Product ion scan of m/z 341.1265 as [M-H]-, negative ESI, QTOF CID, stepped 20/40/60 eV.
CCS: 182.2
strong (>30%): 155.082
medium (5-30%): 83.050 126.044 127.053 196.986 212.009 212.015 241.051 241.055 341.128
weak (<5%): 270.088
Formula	C16H23ClN2O4
Precursor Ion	C16H22ClN2O4-
Fragments	270.088 C13H17ClNO3-; 155.082 C7H11N2O2-; 127.053 C5H7N2O2-; 126.044 C5H6N2O2-
Rdbe	6
Smiles	CCNC(=O)CN(CC)C(=O)c1cc(Cl)c(OCC)c(OC)c1
Name	2-[1-(3-chloro-4-ethoxy-5-methoxyphenyl)-N-ethylformamido]-N-ethylacetamide
